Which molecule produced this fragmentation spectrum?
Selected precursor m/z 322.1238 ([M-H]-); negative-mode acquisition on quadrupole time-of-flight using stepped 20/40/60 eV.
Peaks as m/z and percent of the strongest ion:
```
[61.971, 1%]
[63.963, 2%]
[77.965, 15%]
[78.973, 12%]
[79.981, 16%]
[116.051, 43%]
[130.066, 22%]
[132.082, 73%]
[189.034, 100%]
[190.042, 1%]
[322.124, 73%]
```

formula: C15H21N3O3S
smiles: CC1Cc2ccccc2N1C(=O)C1CCN(S(N)(=O)=O)CC1
